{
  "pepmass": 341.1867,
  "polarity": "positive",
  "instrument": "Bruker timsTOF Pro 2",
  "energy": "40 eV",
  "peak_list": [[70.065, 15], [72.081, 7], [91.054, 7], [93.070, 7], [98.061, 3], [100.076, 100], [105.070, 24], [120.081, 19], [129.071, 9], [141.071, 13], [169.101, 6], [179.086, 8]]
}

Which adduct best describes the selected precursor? [M+H]+. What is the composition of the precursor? C20H25N2O3+. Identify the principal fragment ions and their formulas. 120.081 C8H10N+; 105.070 C8H9+; 100.076 C5H10NO+. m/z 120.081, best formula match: C8H10N+. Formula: C20H24N2O3. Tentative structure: CN1CCOC(C(=O)NCc2ccccc2COc2ccccc2)C1.
